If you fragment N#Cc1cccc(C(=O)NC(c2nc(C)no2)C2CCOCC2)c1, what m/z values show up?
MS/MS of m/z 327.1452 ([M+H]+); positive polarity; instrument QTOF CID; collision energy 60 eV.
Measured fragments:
# intense (above 30% of base peak)
102.034 [C7H4N+]	130.029 [C8H4NO+]
# moderate (5-30%)
130.040	75.023 [C6H3+]
# faint (below 5%)
76.018
Collision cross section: 179.9
